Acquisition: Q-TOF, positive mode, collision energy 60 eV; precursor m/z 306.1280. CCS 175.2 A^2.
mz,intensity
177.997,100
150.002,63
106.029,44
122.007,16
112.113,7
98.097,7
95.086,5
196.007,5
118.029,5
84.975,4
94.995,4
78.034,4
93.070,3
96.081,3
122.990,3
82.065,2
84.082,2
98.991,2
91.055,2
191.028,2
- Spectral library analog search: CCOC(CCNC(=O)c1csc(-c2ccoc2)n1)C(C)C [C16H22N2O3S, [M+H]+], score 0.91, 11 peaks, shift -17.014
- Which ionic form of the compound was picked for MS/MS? [M+H]+
- Chemical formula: C15H19N3O2S
- Annotate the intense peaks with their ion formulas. 177.997 C8H4NO2S+; 150.002 C7H4NOS+; 122.007 C6H4NS+; 112.113 C7H14N+; 98.097 C6H12N+
- Best-matching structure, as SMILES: CC1CCCN(C(=O)c2csc(-c3ccoc3)n2)C1CN
- What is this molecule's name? 1-{1-[2-(furan-3-yl)-1,3-thiazole-4-carbonyl]-3-methylpiperidin-2-yl}methanamine
